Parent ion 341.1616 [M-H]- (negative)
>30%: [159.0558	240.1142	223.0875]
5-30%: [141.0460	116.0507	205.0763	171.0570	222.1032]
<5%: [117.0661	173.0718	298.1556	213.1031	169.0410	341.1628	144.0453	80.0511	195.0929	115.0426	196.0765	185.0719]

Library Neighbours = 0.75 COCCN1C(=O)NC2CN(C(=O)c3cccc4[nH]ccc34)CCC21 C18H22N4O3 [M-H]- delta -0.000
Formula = C18H22N4O3
Fragments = 240.1142 C14H14N3O-, 223.0875 C14H11N2O-, 159.0558 C9H7N2O-
Rdbe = 10
Groups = amide, methoxy, urea, benzene ring, indole, piperidine
Smiles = COCCN1C(=O)NC2CN(C(=O)c3cccc4cc[nH]c34)CCC21
Name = (3aR,7aS)-5-(1H-indole-7-carbonyl)-1-(2-methoxyethyl)-octahydro-1H-imidazo[4,5-c]pyridin-2-one
Instrument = Bruker timsTOF Pro 2
Collision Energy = 40 eV
Ccs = 184.3
